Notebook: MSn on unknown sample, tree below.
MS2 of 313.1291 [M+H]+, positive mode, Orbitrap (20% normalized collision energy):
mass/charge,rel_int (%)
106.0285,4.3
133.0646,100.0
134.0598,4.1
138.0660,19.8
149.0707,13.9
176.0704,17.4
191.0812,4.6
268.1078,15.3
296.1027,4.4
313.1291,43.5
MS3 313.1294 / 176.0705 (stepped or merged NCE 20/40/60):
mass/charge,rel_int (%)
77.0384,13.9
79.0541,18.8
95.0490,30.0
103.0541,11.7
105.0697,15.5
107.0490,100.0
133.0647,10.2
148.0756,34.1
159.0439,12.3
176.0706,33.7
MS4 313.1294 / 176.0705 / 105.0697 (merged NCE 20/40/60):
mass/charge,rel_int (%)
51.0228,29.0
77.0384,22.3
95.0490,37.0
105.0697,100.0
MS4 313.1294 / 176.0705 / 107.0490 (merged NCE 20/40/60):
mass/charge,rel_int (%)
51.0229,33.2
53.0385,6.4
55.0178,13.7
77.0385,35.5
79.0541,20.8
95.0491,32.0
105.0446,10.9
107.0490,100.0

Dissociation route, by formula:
C16H17N4O3+, minus C6H7N3O gives C10H10NO2+, minus C3H3NO gives C7H7O+
Q: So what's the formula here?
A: C16H16N4O3
Q: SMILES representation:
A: CC(=NNC(=O)c1cccnc1)c1ccccc1OCC(N)=O
